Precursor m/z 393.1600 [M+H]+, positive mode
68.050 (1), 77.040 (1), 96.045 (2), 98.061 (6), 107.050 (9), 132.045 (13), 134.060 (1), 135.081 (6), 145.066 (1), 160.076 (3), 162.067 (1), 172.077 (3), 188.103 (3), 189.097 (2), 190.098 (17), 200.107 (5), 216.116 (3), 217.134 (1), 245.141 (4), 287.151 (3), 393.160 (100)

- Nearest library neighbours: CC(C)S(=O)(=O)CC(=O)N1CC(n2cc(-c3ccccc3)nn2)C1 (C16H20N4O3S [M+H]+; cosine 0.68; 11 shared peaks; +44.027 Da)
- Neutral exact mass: 392.1518
- Identify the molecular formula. C18H24N4O4S
- Suggested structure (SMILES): CCOc1ccc(-c2cn(C3CN(C(=O)CS(=O)(=O)C(C)C)C3)nn2)cc1
- Which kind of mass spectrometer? Bruker timsTOF Pro 2
- Which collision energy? stepped 20/40/60 eV
- CCS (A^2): 196.9
